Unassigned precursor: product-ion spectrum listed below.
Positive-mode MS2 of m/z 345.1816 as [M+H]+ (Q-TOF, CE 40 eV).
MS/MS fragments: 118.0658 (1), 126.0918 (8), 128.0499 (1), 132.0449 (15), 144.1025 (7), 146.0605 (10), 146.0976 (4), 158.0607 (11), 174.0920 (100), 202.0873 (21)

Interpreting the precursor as [M+H]+ gives M = 345.1816 - 1.0073, i.e. 344.1743 Da.
With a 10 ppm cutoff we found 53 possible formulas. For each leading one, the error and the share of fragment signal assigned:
C10H26FN6O4P +1.8 ppm, 84%
C19H24N2O4 +2.1 ppm, 98%
C9H22F2N8O4 +3.2 ppm, 82%
C13H25N6O3P +5.1 ppm, 82%
C17H21FN6O -5.1 ppm, 82%
Best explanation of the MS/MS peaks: C19H24N2O4 (+2.1 ppm, RDBE 9).
Observed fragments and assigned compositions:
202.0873 C12H12NO2+, loss of C7H13NO2
174.0920 C11H12NO+, loss of C8H13NO3
158.0607 C10H8NO+, loss of C9H17NO3
146.0605 C9H8NO+, loss of C10H17NO3
132.0449 C8H6NO+, loss of C11H19NO3
Pretty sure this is O=C(O)CC1CCCN(C(=O)CCC2Cc3ccccc3NC2=O)C1 - formula checks out as C19H24N2O4.
